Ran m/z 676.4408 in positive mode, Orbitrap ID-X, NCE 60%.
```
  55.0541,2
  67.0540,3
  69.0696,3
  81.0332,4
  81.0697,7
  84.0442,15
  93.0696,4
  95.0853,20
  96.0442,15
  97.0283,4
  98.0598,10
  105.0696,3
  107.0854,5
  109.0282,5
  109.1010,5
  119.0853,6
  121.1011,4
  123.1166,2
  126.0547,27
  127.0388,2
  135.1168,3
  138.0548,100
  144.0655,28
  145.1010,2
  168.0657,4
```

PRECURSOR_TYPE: [M+H]+
So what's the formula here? C38H61NO9
Class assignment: Terpene glycosides
Predicted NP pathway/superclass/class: Terpenoids > Triterpenoids
Inferred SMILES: CC(=O)NC1C(OC2CCC3(C)C(CCC4(C)C3CC=C3C5CC(C)(C)CCC5(C(=O)O)C(O)CC34C)C2(C)C)OC(CO)C(O)C1O
Name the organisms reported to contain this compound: Tetrapleura tetraptera
